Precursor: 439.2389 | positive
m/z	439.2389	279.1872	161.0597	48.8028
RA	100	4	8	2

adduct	[M+H]+
formula	C26H31FN2O3
fragments	279.1872 C16H24FN2O+; 161.0597 C10H9O2+
smiles	O=C(CCC(=O)N1CCC(N2CCC(Oc3ccccc3F)CC2)CC1)c1ccccc1
instrument	Orbitrap ID-X
collision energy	NCE 20
